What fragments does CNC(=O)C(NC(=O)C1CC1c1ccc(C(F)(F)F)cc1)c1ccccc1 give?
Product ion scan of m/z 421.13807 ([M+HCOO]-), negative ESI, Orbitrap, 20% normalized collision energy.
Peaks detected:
44.99773   60
159.04210   33 = C8H6F3-
318.11035   399
375.13202   1000 = C20H18F3N2O2-
